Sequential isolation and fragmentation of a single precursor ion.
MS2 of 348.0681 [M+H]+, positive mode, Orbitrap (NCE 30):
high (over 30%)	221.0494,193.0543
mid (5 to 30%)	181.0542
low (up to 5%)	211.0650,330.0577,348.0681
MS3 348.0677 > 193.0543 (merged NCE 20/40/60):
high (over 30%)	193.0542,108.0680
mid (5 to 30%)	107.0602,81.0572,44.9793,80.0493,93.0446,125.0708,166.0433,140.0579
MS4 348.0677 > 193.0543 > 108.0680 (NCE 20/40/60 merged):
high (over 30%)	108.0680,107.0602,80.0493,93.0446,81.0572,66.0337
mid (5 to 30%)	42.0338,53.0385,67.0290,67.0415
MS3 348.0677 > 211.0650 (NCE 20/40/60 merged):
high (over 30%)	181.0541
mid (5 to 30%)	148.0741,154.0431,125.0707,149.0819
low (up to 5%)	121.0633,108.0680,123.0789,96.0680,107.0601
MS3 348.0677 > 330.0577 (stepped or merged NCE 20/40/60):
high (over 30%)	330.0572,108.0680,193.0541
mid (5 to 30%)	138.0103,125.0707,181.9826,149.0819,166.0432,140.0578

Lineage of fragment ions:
C15H15ClN5OS+ -(C7H6ClNO)-> C8H9N4S+
C15H15ClN5OS+ -(H2O)-> C15H13ClN5S+
FORMULA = C15H14ClN5OS
SMILES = Cc1cc(C)n2nc(SCC(=O)Nc3ccc(Cl)cc3)nc2n1
